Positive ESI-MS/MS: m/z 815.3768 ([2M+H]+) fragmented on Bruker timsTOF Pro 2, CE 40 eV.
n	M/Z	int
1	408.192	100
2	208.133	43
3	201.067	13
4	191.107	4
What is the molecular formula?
C23H25N3O4
Predicted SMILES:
COc1ccc(C2CCCN2C(=O)CCc2nc(=O)c3ccccc3[nH]2)cc1OC
